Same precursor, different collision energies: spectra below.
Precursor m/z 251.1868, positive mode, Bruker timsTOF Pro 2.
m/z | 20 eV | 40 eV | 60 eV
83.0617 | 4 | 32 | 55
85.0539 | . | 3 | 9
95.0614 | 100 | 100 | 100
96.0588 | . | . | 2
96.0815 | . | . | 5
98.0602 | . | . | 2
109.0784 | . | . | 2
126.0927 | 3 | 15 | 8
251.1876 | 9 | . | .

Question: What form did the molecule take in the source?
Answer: [M+H]+
Question: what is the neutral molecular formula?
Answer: C13H22N4O
Question: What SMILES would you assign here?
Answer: Cn1cncc1CNCC1CN(C2CC2)CCO1
